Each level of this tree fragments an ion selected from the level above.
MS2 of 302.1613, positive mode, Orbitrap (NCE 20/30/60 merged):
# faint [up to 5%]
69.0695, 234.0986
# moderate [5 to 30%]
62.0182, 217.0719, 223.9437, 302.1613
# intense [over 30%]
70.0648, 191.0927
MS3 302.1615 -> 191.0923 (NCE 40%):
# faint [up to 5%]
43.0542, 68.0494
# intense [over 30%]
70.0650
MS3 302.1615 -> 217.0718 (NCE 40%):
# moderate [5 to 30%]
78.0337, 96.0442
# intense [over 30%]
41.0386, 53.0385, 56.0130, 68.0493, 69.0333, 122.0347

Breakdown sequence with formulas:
C15H20N5O2+ -(C6H9NO)-> C9H11N4O+
C15H20N5O2+ -(C5H11N)-> C10H9N4O2+
Which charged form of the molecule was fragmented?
[M+H]+
Best-fit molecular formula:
C15H19N5O2
Give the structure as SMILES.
N#Cc1nccnc1OC1CCN(C(=O)NC2CCCC2)C1
